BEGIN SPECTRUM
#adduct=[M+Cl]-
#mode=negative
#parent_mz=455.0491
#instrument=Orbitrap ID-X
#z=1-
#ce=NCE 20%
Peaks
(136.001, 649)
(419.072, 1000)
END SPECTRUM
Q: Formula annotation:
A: C17H19F3N2O3S2
Q: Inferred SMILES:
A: Cc1sc(-c2cc(C(F)(F)F)on2)cc1S(=O)(=O)NCCC1=CCCCC1
Q: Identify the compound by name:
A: N-[2-(CYCLOHEX-1-EN-1-YL)ETHYL]-2-METHYL-5-[5-(TRIFLUOROMETHYL)-1,2-OXAZOL-3-YL]THIOPHENE-3-SULFONAMIDE
